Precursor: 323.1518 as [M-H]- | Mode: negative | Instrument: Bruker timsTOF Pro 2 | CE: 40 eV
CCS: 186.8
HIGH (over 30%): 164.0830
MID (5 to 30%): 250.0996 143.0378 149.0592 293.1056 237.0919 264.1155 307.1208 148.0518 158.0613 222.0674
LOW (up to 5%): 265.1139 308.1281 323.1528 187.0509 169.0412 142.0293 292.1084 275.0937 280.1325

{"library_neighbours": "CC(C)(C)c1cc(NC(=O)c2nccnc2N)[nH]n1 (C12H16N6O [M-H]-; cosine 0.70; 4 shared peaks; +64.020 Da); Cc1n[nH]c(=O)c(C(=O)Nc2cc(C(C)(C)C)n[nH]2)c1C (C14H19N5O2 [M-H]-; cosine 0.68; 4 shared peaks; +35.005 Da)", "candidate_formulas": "C11H20N10S (-0.7 ppm), C18H20N4O2 (+1.4 ppm), C16H25N2O3P (-3.7 ppm), C13H20F4N4O (+5.4 ppm); 35 CHNOPSFCl formulas within 10 ppm", "formula": "C18H20N4O2", "fragments": "307.1208 C17H15N4O2-; 293.1056 C16H13N4O2-; 264.1155 C16H14N3O-; 164.0830 C8H10N3O-; 148.0518 C7H6N3O-", "groups": "amide; methoxy; benzene ring; pyridine; pyrazole", "smiles": "COc1ccc2cc(C(=O)Nc3[nH]nc(C(C)C)c3C)cnc2c1"}
